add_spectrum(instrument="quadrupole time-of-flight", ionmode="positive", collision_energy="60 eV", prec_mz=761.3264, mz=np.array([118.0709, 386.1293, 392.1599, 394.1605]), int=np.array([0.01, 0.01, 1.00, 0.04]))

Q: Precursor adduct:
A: [2M+Na]+
Q: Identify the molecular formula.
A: C20H23N3O4
